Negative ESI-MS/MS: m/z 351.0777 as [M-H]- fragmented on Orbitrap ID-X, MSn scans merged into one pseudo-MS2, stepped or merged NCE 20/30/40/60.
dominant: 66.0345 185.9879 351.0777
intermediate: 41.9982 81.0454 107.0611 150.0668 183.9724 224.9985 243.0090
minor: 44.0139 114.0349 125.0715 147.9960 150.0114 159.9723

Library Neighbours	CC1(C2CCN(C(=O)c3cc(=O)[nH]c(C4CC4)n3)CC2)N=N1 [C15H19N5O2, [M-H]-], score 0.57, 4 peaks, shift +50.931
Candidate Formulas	C11H17FN4O6S (-0.9 ppm), C16H26Cl2S2 (-0.9 ppm), C16H18Cl2N4O (-2.2 ppm), C10H21FO10S (+2.9 ppm); 66 CHNOPSFCl formulas within 5 ppm
Formula	C16H18Cl2N4O
Diagnostic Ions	41.9982 = cyanate
Smiles	N1(C(=O)c2cc(C)[nH]n2)CCCN(c2ccc(Cl)c(Cl)c2)CC1
